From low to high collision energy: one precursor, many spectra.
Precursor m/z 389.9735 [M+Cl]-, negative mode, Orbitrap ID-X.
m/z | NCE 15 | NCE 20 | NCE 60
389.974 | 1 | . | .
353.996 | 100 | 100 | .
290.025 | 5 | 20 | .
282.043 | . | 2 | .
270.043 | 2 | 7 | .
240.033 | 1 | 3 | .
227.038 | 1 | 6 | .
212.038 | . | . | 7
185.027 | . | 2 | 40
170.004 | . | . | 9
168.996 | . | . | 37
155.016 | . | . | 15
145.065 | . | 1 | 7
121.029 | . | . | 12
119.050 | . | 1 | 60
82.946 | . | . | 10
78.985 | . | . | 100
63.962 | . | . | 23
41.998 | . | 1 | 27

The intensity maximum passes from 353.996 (C12H14Cl2NO5S-) at low energy to 78.985 (CH3O2S-) at high energy.
Formula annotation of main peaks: 353.996 C12H14Cl2NO5S-, 290.025 C11H13ClNO4S-, 185.027 C8H9O3S-, 168.996 C7H5O3S-, 155.016 C7H7O2S-, 119.050 C8H7O-, 78.985 CH3O2S-, 63.962 O2S-. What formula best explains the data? C12H15Cl2NO5S. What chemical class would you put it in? Benzene and substituted derivatives / Benzenesulfonyl compounds. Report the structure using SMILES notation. CS(=O)(=O)c1ccc(C(O)C(CO)NC(=O)C(Cl)Cl)cc1. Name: thiamphenicol.
